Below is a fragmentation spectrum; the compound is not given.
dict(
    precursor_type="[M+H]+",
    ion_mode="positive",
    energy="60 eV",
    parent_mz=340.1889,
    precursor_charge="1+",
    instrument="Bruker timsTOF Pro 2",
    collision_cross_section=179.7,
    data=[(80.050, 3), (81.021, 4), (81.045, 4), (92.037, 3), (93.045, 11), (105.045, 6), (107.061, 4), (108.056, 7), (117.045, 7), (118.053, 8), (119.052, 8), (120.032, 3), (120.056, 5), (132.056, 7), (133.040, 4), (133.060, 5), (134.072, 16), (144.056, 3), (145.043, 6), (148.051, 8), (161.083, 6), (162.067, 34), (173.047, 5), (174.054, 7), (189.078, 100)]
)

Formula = C17H21N7O
Smiles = Cc1nn(C)c(-n2cccn2)c1C(=O)N1CCC(c2ccn[nH]2)CC1
